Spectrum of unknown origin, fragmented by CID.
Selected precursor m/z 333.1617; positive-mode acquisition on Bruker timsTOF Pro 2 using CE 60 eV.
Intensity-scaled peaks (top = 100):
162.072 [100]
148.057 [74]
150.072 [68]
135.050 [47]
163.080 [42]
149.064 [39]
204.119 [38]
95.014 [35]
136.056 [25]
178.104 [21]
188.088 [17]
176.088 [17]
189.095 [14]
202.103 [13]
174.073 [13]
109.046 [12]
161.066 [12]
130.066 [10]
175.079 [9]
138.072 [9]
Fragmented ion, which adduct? [M+H]+. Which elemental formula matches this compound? C18H21FN2O3. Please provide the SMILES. CC(NC(=O)c1ccco1)c1cc(F)ccc1N1CCC(O)CC1.
